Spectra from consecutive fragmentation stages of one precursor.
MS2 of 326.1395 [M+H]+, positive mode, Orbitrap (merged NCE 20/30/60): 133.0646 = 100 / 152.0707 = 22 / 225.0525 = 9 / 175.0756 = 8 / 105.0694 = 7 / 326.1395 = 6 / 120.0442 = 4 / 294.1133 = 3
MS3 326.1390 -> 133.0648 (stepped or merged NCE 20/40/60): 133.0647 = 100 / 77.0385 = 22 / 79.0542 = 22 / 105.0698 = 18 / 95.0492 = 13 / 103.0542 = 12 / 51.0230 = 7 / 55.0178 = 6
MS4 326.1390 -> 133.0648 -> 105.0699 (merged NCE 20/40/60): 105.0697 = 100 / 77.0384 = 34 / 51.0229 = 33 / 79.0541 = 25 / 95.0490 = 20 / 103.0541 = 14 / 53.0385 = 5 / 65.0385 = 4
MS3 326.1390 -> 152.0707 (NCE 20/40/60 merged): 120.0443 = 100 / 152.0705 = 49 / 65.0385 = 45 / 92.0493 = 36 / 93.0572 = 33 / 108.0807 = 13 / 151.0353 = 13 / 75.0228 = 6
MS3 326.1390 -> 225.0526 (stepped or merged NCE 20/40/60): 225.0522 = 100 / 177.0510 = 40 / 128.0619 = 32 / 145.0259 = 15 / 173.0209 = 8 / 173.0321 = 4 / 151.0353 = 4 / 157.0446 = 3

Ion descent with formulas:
C19H20NO4+ -(C10H11NO3)-> C9H9O+ -(CO)-> C8H9+
C19H20NO4+ -(C11H10O2)-> C8H10NO2+
- Composition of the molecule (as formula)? C19H19NO4
- What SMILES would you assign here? COC(=O)c1ccc(NC(=O)CCc2ccc3c(c2)CCO3)cc1
